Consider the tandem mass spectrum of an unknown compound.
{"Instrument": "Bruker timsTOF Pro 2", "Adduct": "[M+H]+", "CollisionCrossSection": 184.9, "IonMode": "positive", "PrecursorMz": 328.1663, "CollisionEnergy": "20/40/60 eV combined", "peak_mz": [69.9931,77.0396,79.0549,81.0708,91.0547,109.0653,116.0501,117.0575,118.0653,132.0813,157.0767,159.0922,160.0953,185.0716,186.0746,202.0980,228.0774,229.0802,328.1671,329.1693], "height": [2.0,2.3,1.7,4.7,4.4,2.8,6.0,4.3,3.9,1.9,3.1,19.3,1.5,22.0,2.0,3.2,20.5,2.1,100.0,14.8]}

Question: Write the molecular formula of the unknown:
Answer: C18H21N3O3
Question: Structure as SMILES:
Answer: Cn1nc(-c2ccccc2)cc1C(=O)NC1CCCCC1C(=O)O
